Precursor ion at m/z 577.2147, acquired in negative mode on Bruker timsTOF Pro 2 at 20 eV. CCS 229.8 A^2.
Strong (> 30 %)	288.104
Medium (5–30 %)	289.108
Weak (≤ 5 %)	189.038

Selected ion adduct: [2M-H]-
Neutral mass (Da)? 289.1114
Which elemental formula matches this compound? C16H16FNO3
Formula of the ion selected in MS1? C32H31F2N2O6-
What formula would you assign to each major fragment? 288.104 C16H15FNO3-
Unsaturation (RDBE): 9
